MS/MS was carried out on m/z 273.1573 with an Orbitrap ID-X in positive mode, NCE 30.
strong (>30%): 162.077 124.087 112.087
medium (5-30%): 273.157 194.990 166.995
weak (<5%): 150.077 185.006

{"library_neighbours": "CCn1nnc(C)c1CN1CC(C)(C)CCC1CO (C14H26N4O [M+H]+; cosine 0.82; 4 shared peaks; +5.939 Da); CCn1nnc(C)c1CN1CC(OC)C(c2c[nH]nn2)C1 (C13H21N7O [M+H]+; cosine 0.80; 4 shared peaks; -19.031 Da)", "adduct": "[M+H]+", "neutral_mass": "272.1498", "candidate_formulas": "C14H19F3N2 (0.0 ppm), C12H16N8 (+0.8 ppm), C8H21FN4O5 (+1.6 ppm), C9H17FN8O (-3.4 ppm), C11H20F4N2O (-4.2 ppm)", "formula": "C12H16N8", "smiles": "Cc1cc(NCCc2nnc(C)n2C)n2ncnc2n1"}
